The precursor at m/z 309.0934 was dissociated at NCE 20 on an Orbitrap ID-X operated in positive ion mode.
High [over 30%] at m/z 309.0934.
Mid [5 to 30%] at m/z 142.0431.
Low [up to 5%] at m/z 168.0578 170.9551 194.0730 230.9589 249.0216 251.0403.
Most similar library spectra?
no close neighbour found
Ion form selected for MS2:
[M+H]+
Formula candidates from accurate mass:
C14H17ClN4S (-0.4 ppm), C12H19ClFN2O2P (+1.5 ppm), C8H18F2N2O6S (+2.5 ppm), C19H16O2S (-3.2 ppm); 30 CHNOPSFCl formulas within 5 ppm
Formula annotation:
C14H17ClN4S
Assigned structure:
Cc1nsc(N2CCN(c3cc(Cl)ccc3C)CC2)n1
What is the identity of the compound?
1-(5-chloro-2-methylphenyl)-4-(3-methyl-1,2,4-thiadiazol-5-yl)piperazine
